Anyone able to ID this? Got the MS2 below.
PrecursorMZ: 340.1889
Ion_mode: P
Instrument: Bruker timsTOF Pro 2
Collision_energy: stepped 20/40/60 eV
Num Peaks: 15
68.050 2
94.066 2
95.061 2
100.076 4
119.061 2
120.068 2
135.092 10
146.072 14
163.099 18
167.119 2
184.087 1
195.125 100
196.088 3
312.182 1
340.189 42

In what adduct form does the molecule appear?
[M+H]+
What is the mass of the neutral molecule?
339.1808
What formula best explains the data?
C17H21N7O
Contained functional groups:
methoxy; tertiary amine; pyridine; pyrrolidine; imidazole
Inferred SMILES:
COC1CC(c2nc(-c3cccnc3)c[nH]2)N(Cc2cn(C)nn2)C1
